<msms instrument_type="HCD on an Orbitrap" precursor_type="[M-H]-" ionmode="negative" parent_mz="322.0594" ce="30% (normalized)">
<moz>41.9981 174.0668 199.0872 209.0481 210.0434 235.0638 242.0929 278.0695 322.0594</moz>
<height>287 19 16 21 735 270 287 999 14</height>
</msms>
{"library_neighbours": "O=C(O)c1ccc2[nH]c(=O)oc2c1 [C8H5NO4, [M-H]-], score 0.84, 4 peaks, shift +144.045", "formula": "C14H14ClN3O4", "precursor_ion": "C14H13ClN3O4-", "fragments": "278.0695 C13H13ClN3O2-, 242.0929 C13H12N3O2-, 210.0434 C9H9ClN3O-", "groups": "carboxylic acid, amide, urea, benzene ring, aryl chloride", "smiles": "O=C1NCCN1c1cc(NC(=O)C2(C(=O)O)CC2)ccc1Cl"}
